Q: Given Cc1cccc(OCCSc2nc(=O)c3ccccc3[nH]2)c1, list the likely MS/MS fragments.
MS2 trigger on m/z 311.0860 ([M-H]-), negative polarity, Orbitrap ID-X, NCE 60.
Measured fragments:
107.0496,100 = C7H7O- | 177.0119,20 = C8H5N2OS- | 57.9751,14 | 145.0400,6 = C8H5N2O- | 41.9980,3 = CNO- | 203.0276,2 = C10H7N2OS-
